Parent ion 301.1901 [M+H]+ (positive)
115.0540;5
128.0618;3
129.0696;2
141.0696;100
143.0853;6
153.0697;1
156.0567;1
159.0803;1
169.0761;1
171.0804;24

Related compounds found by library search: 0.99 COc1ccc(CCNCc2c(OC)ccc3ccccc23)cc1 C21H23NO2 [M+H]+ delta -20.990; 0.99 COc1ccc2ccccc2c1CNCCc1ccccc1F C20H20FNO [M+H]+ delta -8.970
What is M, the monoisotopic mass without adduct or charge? 300.1838
Q: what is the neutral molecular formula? C18H24N2O2
Exercise: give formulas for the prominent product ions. 171.0804 C12H11O+, 143.0853 C11H11+, 141.0696 C11H9+, 115.0540 C9H7+
Anyone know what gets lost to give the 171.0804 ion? C6H14N2O
Which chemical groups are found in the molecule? methoxy; secondary amine; tertiary amine; benzene ring; morpholine
SMILES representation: C(CN1CCOCC1)NCc1c(OC)ccc2ccccc12
Which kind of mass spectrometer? Orbitrap ID-X
CE: NCE 60%
